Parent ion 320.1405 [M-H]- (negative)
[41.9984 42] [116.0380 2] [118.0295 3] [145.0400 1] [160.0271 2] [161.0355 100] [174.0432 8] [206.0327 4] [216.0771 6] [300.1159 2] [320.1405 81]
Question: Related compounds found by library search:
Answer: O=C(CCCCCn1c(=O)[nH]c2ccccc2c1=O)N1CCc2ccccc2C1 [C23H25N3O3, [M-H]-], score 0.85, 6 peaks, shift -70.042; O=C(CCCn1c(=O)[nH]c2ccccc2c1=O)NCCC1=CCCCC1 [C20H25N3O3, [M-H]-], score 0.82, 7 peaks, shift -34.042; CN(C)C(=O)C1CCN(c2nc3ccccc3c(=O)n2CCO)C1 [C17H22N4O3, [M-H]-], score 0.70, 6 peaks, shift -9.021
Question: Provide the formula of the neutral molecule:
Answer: C19H19N3O2
Question: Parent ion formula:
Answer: C19H18N3O2-
Question: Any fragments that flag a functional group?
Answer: 41.9984 = cyanate
Question: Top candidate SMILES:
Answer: C(Cn1c(=O)[nH]c2ccccc2c1=O)N1CCc2ccccc2C1
Question: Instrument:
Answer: Orbitrap ID-X, MSn scans merged into one pseudo-MS2
Question: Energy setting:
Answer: NCE 20/40/45/60 merged
